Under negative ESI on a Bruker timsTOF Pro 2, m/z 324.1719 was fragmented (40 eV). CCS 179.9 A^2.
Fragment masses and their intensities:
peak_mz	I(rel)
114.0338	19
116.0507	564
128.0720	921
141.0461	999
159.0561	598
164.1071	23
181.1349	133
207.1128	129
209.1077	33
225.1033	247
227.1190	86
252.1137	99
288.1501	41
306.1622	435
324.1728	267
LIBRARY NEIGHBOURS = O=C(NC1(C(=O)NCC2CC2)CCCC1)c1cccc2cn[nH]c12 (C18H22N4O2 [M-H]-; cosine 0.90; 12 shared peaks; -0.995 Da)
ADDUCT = [M-H]-
NEUTRAL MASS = 325.1790
CANDIDATE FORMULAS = C19H23N3O2 (+0.5 ppm), C12H23N9S (-1.6 ppm), C12H20FN9O (+5.2 ppm), C14H29FNO4P (-8.1 ppm); 28 CHNOPSFCl formulas within 10 ppm
FORMULA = C19H23N3O2
FRAGMENTS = 159.0561 C9H7N2O-, 141.0461 C9H5N2-, 116.0507 C8H6N-
SMILES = O=C(NC1(C(=O)NCC2CC2)CCCC1)c1cccc2cc[nH]c12
NAME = N-{1-[(cyclopropylmethyl)carbamoyl]cyclopentyl}-1H-indole-7-carboxamide
